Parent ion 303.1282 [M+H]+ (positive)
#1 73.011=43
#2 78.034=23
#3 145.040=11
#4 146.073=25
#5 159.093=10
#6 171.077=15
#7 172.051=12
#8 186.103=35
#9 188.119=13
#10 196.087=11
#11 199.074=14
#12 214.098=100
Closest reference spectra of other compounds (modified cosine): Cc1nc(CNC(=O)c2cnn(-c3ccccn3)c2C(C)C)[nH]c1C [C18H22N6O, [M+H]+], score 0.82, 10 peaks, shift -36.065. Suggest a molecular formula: C15H18N4OS. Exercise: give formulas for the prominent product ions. 214.098 C12H12N3O+; 199.074 C11H9N3O+; 196.087 C12H10N3+; 188.119 C11H14N3+; 186.103 C11H12N3+; 172.051 C9H6N3O+; 78.034 C5H4N+; 73.011 C3H5S+. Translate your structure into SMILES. CC(C)c1c(C(=O)NC2CSC2)cnn1-c1ccccn1. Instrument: Bruker timsTOF Pro 2. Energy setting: 40 eV. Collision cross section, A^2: 176.2.
